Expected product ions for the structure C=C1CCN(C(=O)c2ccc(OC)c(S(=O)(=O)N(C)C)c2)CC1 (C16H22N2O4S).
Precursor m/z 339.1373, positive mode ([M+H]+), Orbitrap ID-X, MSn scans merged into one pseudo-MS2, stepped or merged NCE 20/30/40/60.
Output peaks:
{"mz_array": [95.0492, 104.0257, 105.0335, 133.0285, 151.0391, 199.0061, 242.0483, 339.1370], "intensity_array": [331, 109, 294, 119, 199, 262, 999, 478]}
